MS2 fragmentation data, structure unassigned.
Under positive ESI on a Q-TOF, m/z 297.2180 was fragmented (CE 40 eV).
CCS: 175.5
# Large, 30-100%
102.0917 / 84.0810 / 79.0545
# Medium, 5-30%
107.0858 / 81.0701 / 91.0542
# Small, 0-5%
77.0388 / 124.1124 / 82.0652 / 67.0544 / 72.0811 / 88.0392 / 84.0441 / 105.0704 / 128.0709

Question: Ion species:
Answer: [M+H]+
Question: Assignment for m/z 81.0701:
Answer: C6H9+
Question: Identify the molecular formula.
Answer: C16H28N2O3
Question: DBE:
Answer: 4
Question: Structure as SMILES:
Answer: CCOC1CC(NC(=O)N(CCO)C2CC2)C12CCCC2
Question: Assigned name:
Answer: 3-cyclopropyl-1-{3-ethoxyspiro[3.4]octan-1-yl}-3-(2-hydroxyethyl)urea
